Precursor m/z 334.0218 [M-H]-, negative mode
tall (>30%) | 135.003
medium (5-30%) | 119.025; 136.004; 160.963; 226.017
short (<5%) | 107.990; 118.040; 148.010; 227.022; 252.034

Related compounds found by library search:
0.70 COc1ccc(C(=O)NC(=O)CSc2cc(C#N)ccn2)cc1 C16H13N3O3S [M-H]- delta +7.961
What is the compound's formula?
C15H11ClFN3OS
Major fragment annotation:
135.003 C6H3N2S-
Which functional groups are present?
amide, nitrile, thioether, benzene ring, pyridine, aryl fluoride, aryl chloride
Translate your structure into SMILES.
CC(Sc1cc(C#N)ccn1)C(=O)Nc1cc(Cl)ccc1F
Chemical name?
N-(5-chloro-2-fluorophenyl)-2-[(4-cyanopyridin-2-yl)sulfanyl]propanamide
Instrument:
Bruker timsTOF Pro 2
Energy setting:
40 eV
Collision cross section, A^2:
185.7
